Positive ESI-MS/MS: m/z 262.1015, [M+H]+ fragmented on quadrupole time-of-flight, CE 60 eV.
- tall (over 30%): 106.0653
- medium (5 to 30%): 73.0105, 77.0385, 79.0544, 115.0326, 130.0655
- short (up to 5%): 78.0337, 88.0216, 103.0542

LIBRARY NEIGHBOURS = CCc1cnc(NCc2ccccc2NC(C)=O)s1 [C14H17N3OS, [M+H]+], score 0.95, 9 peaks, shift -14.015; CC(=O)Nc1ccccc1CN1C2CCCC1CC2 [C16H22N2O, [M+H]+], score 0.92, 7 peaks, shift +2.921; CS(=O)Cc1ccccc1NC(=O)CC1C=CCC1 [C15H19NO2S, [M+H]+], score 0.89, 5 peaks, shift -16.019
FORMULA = C13H15N3OS
PRECURSOR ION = C13H16N3OS+
FRAGMENTS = 130.0655 C9H8N+, 115.0326 C4H7N2S+, 106.0653 C7H8N+, 79.0544 C6H7+, 77.0385 C6H5+
RDBE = 8
GROUPS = amide; benzene ring; thiazole
SMILES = CC(=O)Nc1ccccc1CNc1ncc(C)s1
